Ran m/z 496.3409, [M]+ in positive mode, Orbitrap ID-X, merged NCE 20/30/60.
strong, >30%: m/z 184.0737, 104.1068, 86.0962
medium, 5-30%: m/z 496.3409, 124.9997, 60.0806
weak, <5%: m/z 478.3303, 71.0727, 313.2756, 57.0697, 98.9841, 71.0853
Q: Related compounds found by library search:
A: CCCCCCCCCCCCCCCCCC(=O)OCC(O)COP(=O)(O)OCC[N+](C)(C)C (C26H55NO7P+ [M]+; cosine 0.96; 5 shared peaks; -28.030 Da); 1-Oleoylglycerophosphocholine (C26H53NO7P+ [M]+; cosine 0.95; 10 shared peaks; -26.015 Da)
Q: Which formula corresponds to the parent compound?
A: C24H51NO7P+
Q: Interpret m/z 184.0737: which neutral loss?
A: C19H36O3
Q: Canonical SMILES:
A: CCCCCCCCCCCCCCCC(=O)OCC(O)COP(=O)(O)OCC[N+](C)(C)C
Q: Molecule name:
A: 1-Palmitoyl-sn-glycero-3-phosphocholine
